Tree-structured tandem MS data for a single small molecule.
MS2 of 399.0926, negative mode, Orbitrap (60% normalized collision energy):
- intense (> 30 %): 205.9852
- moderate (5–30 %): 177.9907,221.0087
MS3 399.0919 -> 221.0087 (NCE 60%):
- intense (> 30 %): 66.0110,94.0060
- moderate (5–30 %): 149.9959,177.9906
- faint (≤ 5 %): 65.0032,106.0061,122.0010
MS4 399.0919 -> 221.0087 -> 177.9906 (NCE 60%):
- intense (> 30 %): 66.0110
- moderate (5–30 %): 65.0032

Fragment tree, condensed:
C17H19O11- -(C7H14O5)-> C10H5O6- -(C2H3O)-> C8H2O5-
In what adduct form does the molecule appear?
[M-H]-
MolecularFormula:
C17H20O11
Inferred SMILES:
C1(O)C(O)C(CO)OC(Oc2c(OC)c(O)c3ccc(=O)oc3c2OC)C1O
Q: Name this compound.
5-Hydroxyisofraxidin 7-beta-D-Glucoside
